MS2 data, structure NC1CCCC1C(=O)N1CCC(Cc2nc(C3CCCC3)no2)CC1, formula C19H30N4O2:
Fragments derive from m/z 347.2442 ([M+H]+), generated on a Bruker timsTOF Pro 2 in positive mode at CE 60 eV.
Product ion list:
82.065 100 C5H8N+
84.081 17 C5H10N+
83.049 13 C5H7O+
67.054 13 C5H7+
126.091 9 C7H12NO+
69.070 7 C5H9+
111.092 6 C6H11N2+
94.066 6 C6H8N+
80.050 6 C5H6N+
95.049 5 C6H7O+
112.076 4 C6H10NO+
236.177 3 C13H22N3O+
CCS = 184.4
